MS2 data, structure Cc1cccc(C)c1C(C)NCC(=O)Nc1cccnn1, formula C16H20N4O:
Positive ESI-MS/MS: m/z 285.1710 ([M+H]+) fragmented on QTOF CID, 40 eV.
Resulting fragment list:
- 30-100%: 105.0706	131.0880	133.1024
- 5-30%: 78.0353	93.0718	96.0567	108.0570
